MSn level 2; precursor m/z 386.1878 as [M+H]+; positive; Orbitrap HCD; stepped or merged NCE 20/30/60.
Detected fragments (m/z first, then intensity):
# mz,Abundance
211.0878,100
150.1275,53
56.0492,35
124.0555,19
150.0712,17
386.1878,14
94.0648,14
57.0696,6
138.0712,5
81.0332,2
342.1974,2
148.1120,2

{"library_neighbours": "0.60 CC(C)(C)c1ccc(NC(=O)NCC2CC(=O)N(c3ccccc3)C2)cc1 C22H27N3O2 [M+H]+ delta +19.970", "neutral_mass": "385.1802", "formula": "C21H24FN3O3", "fragments": "211.0878 C10H12FN2O2+, 150.1275 C10H16N+, 56.0492 C3H6N+", "groups": "urea; carbamate; benzene ring; aryl fluoride", "smiles": "CC(C)(C)c1ccc(NC(=O)NCC2CN(c3ccc(F)cc3)C(=O)O2)cc1"}
